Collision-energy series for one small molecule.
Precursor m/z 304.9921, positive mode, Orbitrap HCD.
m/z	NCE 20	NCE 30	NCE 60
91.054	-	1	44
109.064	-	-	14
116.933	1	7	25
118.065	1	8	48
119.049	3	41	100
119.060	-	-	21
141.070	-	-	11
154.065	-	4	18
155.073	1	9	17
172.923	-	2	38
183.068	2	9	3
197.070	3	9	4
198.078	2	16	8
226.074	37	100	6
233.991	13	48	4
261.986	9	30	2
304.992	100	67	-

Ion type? [M+H]+. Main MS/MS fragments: 226.074 C13H10N2O2+, 198.078 C12H10N2O+, 119.060 C7H7N2+, 116.933 C3H2Br+, 91.054 C7H7+. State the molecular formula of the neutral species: C13H9BrN2O2. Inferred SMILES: Cc1ccc(-c2nnc(-c3ccc(Br)o3)o2)cc1. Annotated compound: 2-(5-Bromo-furan-2-yl)-5-p-tolyl-[1,3,4]oxadiazole.
